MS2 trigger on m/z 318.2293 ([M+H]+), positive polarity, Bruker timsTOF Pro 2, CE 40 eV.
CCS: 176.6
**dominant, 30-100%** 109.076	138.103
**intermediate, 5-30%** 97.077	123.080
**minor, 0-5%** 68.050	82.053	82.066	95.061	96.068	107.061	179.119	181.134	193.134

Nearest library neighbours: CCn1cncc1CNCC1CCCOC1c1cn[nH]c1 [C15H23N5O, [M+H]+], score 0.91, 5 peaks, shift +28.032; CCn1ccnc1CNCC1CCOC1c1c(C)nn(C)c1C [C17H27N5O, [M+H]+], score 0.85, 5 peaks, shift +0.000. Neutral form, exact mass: 317.2216. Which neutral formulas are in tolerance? C17H27N5O (+1.5 ppm), C12H27F4N5 (+5.6 ppm), C16H31NO5 (+5.7 ppm); 9 CHNOPSFCl formulas within 10 ppm. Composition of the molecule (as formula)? C17H27N5O. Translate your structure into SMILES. CCn1nccc1C1OCCCC1CNCCc1cn(C)cn1.
